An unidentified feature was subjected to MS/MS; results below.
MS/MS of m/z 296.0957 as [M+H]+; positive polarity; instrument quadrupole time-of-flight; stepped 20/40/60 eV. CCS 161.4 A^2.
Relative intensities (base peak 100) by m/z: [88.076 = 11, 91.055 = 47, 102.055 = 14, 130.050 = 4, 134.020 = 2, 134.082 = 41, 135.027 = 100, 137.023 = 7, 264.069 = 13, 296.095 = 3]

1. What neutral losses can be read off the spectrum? CH4O (methanol) to 264.069
2. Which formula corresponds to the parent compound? C14H17NO4S
3. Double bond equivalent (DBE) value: 7
4. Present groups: carboxylic acid; amide; methoxy; thioether; benzene ring
5. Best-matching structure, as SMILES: COCCN(CC(=O)O)C(=O)C1CSc2ccccc21
